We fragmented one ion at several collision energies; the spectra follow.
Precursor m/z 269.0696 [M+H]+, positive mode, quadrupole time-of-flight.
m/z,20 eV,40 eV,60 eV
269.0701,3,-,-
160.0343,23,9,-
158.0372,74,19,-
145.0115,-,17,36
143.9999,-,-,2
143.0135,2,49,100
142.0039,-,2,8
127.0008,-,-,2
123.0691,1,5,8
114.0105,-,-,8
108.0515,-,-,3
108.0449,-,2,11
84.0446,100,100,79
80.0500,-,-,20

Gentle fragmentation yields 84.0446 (C4H6NO+) as the main ion, while stronger fragmentation makes 143.0135 (C9H3O2+) the main ion.
{"fragments": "158.0372 C7H9ClNO+, 143.0135 C9H3O2+, 108.0449 C6H6NO+, 84.0446 C4H6NO+", "formula": "C12H13ClN2O3", "smiles": "COc1ccc(Cl)cc1NC(=O)C1CCC(=O)N1", "name": "N-(5-chloro-2-methoxyphenyl)-5-oxopyrrolidine-2-carboxamide"}
